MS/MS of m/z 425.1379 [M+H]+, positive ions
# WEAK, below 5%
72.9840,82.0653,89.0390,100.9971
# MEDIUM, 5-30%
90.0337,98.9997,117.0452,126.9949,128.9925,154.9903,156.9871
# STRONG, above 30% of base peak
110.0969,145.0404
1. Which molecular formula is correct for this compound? C22H21ClN4O3
2. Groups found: amide, phenol, benzene ring, piperidine, pyrrolidine, pyrazole, aryl chloride
3. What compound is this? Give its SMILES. O=C(c1cc(O)cc(Cl)c1)N1CCC2C1CCCN2C(=O)c1n[nH]c2ccccc12
4. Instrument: Bruker timsTOF Pro 2
5. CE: 60 eV
6. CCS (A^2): 206.3
